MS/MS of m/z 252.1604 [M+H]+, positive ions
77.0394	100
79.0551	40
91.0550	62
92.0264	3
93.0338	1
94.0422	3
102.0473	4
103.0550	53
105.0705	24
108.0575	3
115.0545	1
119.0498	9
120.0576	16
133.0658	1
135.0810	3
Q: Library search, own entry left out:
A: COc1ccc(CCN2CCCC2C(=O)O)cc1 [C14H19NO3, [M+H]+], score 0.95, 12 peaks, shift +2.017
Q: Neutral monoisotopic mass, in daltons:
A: 251.1521
Q: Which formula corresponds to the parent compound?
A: C14H21NO3
Q: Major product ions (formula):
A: 105.0705 C8H9+; 103.0550 C8H7+; 91.0550 C7H7+; 79.0551 C6H7+; 77.0394 C6H5+
Q: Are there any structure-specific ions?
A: 91.0550 = benzyl/tropylium, 77.0394 = phenyl
Q: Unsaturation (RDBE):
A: 5
Q: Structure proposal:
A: CCCN(CCc1ccc(OC)cc1)CC(=O)O
Q: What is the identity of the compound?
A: 2-{[2-(4-methoxyphenyl)ethyl](propyl)amino}acetic acid
Q: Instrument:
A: Bruker timsTOF Pro 2
Q: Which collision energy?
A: 60 eV
Q: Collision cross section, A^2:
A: 157.7
